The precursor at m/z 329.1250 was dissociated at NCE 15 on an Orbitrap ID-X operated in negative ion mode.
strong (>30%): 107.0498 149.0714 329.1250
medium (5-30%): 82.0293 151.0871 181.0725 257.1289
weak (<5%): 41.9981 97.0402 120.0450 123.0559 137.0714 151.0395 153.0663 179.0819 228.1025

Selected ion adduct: [M-H]-. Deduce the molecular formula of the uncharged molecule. C16H18N4O4. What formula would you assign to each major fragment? 181.0725 C7H9N4O2-; 107.0498 C7H7O-; 82.0293 C4H4NO-. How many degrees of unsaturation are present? 10. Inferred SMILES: O=C(O)Cn1cc(C(=O)N2CCC(OCc3ccccc3)C2)nn1.
